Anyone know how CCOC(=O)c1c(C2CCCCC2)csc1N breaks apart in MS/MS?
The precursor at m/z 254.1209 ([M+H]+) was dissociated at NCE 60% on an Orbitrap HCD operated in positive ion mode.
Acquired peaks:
ABUNDANT [above 30% of base peak]: 55.0543 [C4H7+], 126.0012 [C5H4NOS+] | LESS ABUNDANT [5-30%]: 81.0700 [C6H9+], 83.0856 [C6H11+], 98.0061 [C4H4NS+], 100.0218 [C4H6NS+], 144.0119 [C5H6NO2S+] | LOW ABUNDANCE [below 5%]: 54.0339, 79.0543, 112.0219 [C5H6NS+], 180.0852 [C10H14NS+], 208.0803 [C11H14NOS+]
